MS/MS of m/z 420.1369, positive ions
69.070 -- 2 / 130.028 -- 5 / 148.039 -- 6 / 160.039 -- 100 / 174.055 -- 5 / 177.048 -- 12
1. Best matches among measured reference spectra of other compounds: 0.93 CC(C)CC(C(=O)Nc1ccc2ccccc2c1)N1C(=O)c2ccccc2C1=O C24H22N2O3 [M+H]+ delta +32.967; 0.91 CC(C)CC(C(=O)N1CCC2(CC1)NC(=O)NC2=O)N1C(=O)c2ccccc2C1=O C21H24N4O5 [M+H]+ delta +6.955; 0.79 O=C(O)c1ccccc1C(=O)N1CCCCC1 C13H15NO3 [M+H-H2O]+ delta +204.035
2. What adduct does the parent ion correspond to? [M+H]+
3. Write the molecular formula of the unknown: C23H21N3O3S
4. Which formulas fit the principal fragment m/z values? 177.048 C9H9N2S+, 160.039 C9H6NO2+, 148.039 C8H6NO2+
5. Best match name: 2-(1,3-dioxo-1,3-dihydro-2H-isoindol-2-yl)-4-methyl-N-(4-phenyl-1,3-thiazol-2-yl)pentanamide
6. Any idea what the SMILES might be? CC(C)CC(C(=O)Nc1nc(-c2ccccc2)cs1)N1C(=O)c2ccccc2C1=O
7. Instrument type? Orbitrap ID-X
8. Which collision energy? NCE 60
